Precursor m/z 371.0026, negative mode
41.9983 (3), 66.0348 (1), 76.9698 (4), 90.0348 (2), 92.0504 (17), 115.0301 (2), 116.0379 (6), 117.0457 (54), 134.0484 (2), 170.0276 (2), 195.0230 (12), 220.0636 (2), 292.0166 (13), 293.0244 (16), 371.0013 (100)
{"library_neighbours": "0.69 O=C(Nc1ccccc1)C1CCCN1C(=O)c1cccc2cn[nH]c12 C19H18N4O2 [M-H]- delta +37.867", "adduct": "[M-H]-", "formula": "C15H14Cl2N2O3S", "fragments": "293.0244 C14H11Cl2N2O-, 292.0166 C14H10Cl2N2O-, 195.0230 C8H7N2O2S-, 117.0457 C7H5N2-, 116.0379 C7H4N2-, 92.0504 C6H6N-, 76.9698 CHO2S-", "class": "Benzoic acids and derivatives", "smiles": "CS(=O)(=O)Nc1ccc(C(=O)NCc2ccc(Cl)cc2Cl)cc1", "instrument": "Orbitrap ID-X, MSn scans merged into one pseudo-MS2", "collision_energy": "stepped or merged NCE 20/40/45/60"}
